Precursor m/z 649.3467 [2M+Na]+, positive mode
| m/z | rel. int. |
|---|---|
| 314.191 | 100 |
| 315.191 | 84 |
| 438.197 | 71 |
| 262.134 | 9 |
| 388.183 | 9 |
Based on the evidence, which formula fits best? C18H23N3O2. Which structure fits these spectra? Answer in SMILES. c1c(NC(=O)CC2(C=C)CCCCC2)c(-c2ccco2)nn1C. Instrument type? Bruker timsTOF Pro 2. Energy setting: 40 eV. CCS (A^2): 247.6.
